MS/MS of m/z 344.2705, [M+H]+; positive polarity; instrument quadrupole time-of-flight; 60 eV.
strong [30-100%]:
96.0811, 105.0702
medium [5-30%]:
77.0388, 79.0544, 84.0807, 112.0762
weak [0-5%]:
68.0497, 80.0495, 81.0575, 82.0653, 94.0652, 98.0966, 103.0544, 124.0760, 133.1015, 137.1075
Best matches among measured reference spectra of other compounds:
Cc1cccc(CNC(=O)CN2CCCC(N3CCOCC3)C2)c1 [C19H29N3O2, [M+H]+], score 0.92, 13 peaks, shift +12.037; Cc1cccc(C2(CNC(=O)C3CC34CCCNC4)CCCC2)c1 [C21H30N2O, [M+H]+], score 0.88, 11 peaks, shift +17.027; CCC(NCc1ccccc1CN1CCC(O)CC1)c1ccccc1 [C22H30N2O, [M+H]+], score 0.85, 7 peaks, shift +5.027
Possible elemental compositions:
C18H34FN3O2 (-0.8 ppm), C19H38NO2P (-2.3 ppm), C21H33N3O (+2.5 ppm), C14H30FN9 (+7.0 ppm), C18H37N3OS (-7.3 ppm); 8 CHNOPSFCl formulas within 10 ppm
Elemental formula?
C21H33N3O
Give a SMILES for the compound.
Cc1ccccc1CC(C)NC(=O)CN1CCCC(N2CCCC2)C1
